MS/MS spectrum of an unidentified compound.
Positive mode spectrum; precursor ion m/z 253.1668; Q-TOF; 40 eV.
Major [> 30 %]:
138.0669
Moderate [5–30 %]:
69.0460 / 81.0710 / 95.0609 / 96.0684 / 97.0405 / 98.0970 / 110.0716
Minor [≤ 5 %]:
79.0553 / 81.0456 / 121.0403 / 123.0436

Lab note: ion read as [M+H]+, so M = 253.1668 - 1.0073 = 252.1595 Da.
At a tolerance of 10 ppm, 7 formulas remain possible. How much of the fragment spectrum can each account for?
C9H21FN4O3 -1.0 ppm, 73%
C10H25N2O3P -3.0 ppm, 71%
C12H20N4O2 +3.6 ppm, 100%
C7H21ClN8 +7.0 ppm, 67%
Going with C12H20N4O2 here - most fragments fit it, +3.6 ppm off, RDBE 5.
Major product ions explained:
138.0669 C6H8N3O+, loss of C6H13NO
98.0970 C6H12N+, loss of C6H9N3O2
96.0684 C5H8N2+, loss of C7H13N2O2
95.0609 C5H7N2+, loss of C7H14N2O2
81.0710 C6H9+, loss of C6H12N4O2
Bond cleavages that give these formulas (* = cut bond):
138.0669 *C(=O)Nc1cn(C)nc1C
98.0970 *NC1CCCCC1*
96.0684 *c1cn(C)nc1C
95.0609 *c1cn(C)nc1C
Candidate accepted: Cc1nn(C)cc1NC(=O)NC1CCCCC1O, C12H20N4O2.
FYI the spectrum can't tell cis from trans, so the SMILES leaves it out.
